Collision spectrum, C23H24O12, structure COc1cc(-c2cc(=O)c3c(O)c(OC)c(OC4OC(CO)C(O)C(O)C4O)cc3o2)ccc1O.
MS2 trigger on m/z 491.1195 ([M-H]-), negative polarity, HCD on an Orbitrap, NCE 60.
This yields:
[298.010 <999> | 313.034 <805> [C16H9O7-] | 270.016 <490> [C14H6O6-] | 285.039 <399> [C15H9O6-] | 299.018 <150> [C15H7O7-] | 312.026 <131> [C16H8O7-] | 163.004 <116> | 271.023 <112> [C14H7O6-]]
